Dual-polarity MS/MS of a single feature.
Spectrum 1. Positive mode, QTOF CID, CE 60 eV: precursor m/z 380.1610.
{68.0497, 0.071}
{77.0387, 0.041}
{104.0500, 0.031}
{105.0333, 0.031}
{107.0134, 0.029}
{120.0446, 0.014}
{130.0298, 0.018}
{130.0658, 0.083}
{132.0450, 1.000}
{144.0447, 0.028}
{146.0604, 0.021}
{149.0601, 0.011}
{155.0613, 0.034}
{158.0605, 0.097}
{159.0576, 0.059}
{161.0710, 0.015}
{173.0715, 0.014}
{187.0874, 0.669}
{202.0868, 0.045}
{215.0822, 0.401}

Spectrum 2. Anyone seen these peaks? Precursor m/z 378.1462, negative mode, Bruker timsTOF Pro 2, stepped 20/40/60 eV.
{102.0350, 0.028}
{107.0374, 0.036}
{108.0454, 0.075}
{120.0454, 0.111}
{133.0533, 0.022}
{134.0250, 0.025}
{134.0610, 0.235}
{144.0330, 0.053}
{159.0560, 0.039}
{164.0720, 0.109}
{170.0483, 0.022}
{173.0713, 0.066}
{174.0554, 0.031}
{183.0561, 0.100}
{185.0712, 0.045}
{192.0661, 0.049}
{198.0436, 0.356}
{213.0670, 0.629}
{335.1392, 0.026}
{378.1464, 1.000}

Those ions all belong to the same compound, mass 379.1537 from 380.1610 as [M+H]+, 379.1535 from 378.1462 as [M-H]-.
1. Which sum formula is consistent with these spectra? C21H21N3O4
2. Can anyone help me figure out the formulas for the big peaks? from the [M+H]+ precursor, 215.0822 C12H11N2O2+, 187.0874 C11H11N2O+, 158.0605 C10H8NO+, 132.0450 C8H6NO+, 130.0658 C9H8N+
3. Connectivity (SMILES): Cn1c(CCC(=O)Nc2ccc3c(c2)OCCCO3)nc2ccccc2c1=O
4. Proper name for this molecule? N-(3,4-dihydro-2H-1,5-benzodioxepin-7-yl)-3-(3-methyl-4-oxo-3,4-dihydroquinazolin-2-yl)propanamide
